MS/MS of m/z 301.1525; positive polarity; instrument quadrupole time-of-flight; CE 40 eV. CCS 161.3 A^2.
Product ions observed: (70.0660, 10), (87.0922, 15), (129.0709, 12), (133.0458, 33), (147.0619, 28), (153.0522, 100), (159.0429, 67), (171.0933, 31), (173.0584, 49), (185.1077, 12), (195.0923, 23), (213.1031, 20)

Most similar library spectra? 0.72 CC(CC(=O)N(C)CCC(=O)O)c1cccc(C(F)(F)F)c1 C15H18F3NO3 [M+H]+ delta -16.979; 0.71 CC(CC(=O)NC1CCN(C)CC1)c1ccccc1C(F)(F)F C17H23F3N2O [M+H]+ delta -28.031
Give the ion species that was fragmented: [M+H]+
Formulas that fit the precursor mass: C15H19F3N2O (+0.9 ppm), C12H20F4N2O2 (-2.9 ppm), C12H20N4O5 (+6.2 ppm), C15H25ClN2S (+8.4 ppm); 29 CHNOPSFCl formulas within 10 ppm
Which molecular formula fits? C15H19F3N2O
Precursor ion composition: C15H20F3N2O+
Are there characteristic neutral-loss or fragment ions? 70.0660 = pyrrolinium (proline/pyrrolidine immonium)
Molecular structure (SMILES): CC(CC(=O)N1CCC(N)C1)c1ccccc1C(F)(F)F
